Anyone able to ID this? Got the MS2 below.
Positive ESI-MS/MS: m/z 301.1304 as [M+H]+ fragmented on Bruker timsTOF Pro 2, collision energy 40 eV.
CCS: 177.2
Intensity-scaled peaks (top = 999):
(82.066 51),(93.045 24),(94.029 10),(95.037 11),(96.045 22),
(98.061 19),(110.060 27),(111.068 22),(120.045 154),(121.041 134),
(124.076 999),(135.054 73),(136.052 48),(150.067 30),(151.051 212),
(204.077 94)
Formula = C15H16N4O3
Smiles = COc1cnccc1-c1noc(CCCc2ncc(C)o2)n1
